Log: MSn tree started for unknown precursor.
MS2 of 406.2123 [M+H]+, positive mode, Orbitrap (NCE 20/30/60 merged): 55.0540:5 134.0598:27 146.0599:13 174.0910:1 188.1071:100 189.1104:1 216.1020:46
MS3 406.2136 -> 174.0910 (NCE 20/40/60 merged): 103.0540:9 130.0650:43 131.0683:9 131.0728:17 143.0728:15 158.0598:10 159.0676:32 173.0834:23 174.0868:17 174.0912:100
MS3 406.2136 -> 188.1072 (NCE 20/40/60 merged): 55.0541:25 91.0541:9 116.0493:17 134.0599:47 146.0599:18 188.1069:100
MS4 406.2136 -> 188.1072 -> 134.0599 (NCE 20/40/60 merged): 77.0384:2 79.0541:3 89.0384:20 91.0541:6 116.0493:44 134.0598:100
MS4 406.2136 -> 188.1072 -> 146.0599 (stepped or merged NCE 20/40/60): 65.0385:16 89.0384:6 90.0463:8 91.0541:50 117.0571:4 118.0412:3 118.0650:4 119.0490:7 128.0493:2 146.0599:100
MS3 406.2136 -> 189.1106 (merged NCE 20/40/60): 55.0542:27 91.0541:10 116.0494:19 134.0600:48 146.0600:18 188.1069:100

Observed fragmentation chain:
C24H28N3O3+ -(C13H16N2O2)-> C11H12NO+
C24H28N3O3+ -(C12H14N2O2)-> C12H14NO+ -(C4H6)-> C8H8NO+
C24H28N3O3+ -(C12H14N2O2)-> C12H14NO+ -(C3H6)-> C9H8NO+
- Empirical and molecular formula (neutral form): C24H27N3O3
- Annotated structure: c1ccc2c(c1)CN(C(C(=O)NCCc1c[nH]c3ccc(OC)cc13)C(C)C)C2=O
- Chemical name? EiM08-27874
